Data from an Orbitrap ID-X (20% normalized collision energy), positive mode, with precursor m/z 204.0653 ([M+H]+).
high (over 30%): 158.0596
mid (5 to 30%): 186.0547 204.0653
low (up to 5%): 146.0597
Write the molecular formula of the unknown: C11H9NO3. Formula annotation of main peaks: 186.0547 C11H8NO2+; 158.0596 C10H8NO+; 146.0597 C9H8NO+. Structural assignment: O=C(O)Cn1ccc2ccccc2c1=O. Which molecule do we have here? 2-(1-OXOISOQUINOLIN-2(1H)-YL)ACETIC ACID.
